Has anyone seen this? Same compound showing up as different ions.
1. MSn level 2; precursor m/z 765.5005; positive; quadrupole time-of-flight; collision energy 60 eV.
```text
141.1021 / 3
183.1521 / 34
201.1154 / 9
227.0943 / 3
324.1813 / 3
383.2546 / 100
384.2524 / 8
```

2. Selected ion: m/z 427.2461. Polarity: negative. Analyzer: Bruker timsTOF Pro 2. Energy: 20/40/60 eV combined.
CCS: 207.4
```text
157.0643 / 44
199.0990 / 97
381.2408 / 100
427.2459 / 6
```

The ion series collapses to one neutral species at 382.2466 from 765.5005 as [2M+H]+; 382.2479 from 427.2461 as [M+HCOO]-.
Formula: C21H30N6O
For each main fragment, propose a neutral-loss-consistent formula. from the [2M+H]+ precursor, 383.2546 C21H31N6O+, 201.1154 C11H13N4+, 141.1021 C7H13N2O+
Which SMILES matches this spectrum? CC(C)N1CCCC(CNC(=O)N2CCn3c(nnc3-c3ccccc3)C2)C1
